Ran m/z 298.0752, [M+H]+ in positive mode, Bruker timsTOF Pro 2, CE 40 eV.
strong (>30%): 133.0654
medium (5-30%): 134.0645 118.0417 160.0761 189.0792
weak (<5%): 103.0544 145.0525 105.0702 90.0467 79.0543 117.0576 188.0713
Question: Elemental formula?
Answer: C13H15NO5S
Question: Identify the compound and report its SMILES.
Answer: COc1ccc(-c2nc(CS(=O)(=O)CCO)co2)cc1
